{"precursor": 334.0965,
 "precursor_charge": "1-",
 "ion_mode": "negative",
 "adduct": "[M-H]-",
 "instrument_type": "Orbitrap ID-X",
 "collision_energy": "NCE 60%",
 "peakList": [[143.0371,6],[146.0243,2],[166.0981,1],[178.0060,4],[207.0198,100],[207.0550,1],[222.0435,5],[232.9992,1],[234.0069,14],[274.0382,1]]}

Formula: C16H18ClN3O3
Smiles: COc1ccc(Cl)cc1-c1cc(NC(=O)CC2CCOC2)n[nH]1
